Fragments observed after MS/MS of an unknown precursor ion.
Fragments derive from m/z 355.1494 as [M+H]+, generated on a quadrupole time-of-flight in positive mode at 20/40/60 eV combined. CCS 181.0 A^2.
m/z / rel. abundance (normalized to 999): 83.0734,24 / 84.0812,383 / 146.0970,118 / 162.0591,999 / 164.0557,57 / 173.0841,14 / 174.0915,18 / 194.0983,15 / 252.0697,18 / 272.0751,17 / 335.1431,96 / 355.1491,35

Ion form [M+H]+; neutral M computed as 355.1494 - 1.0073 = 354.1421.
formula_candidates=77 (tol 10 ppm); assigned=C17H23FN2O3S; error=+2.2 ppm; rdbe=7
Assign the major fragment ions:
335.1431 C17H23N2O3S+, loss of hydrogen fluoride (FH)
162.0591 C6H12NO2S+, loss of C11H12FNO
84.0812 C5H10N+, loss of C12H14FNO3S; tetrahydropyridinium (piperidine type)
Structure: C1CCCN(S(C)(=O)=O)C1C(=O)N1CCC(F)(c2ccccc2)C1 (C17H23FN2O3S).
